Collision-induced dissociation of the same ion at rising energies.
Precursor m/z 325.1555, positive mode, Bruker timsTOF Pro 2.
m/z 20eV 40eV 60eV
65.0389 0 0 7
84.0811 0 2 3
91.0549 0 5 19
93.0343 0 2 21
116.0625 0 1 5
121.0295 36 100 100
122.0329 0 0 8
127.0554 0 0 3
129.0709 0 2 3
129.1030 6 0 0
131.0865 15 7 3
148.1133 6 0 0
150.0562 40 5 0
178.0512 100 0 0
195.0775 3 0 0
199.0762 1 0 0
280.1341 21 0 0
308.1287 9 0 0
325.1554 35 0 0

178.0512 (C9H8NO3+) is most intense at low collision energy but is overtaken by 121.0295 (C7H5O2+) at high collision energy.
Adduct	[M+H]+
Fragments	280.1341 C18H18NO2+, 178.0512 C9H8NO3+, 150.0562 C8H8NO2+, 131.0865 C10H11+, 121.0295 C7H5O2+, 93.0343 C6H5O+, 91.0549 C7H7+
Formula	C19H20N2O3
Smiles	NC(=O)COc1ccccc1C(=O)NC1CC(c2ccccc2)C1
Name	2-(carbamoylmethoxy)-N-[(1r,3r)-3-phenylcyclobutyl]benzamide
